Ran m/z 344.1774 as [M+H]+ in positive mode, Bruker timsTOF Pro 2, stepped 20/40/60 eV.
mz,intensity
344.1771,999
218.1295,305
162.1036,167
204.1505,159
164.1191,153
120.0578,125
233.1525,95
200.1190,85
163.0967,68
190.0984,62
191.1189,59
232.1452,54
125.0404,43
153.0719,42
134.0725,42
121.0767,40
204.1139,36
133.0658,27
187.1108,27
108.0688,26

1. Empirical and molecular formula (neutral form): C19H22FN3O2
2. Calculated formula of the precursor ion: C19H23FN3O2+
3. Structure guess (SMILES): CCC(Oc1ccccc1F)C(=O)Nc1cccnc1N1CCCC1
